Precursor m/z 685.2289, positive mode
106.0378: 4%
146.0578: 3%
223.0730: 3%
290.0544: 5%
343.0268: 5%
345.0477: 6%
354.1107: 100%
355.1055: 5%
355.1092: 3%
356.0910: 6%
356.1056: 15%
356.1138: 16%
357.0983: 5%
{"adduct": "[2M+Na]+", "formula": "C16H18ClN5O", "smiles": "COC1CC(c2nncn2C)N(Cc2ccc(Cl)cc2C#N)C1", "instrument": "Bruker timsTOF Pro 2", "collision_energy": "stepped 20/40/60 eV", "ccs": "255.9"}
